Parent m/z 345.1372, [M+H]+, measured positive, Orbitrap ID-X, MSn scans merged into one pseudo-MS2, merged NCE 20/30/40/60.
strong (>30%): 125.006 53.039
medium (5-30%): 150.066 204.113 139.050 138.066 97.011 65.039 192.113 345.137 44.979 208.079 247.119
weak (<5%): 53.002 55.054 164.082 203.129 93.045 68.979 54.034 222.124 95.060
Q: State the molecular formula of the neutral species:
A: C17H20N4O2S
Q: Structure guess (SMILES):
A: Cc1ccc(C(=O)NC(C)C2CN(C(=O)c3ccc(C)s3)C2)nn1
